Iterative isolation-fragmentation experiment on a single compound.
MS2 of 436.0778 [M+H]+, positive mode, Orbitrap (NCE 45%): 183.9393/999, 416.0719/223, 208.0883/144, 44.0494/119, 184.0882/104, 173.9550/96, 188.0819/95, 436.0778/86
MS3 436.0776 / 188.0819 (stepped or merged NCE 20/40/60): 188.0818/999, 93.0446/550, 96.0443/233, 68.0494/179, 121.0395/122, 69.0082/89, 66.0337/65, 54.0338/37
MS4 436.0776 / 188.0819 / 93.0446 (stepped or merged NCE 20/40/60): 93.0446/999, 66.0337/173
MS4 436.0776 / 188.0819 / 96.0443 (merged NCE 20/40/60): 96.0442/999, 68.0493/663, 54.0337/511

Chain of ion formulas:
C18H20BrFN5O2+, minus C8H10BrFN2O gives C10H10N3O+, minus C5H5NO gives C5H5N2+
C18H20BrFN5O2+, minus C8H10BrFN2O gives C10H10N3O+, minus C5H4N2 gives C5H6NO+
{"formula": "C18H19BrFN5O2", "smiles": "CCc1nc(N2CC3CN(C(=O)c4cncc(Br)c4)CC3C2)[nH]c(=O)c1F"}
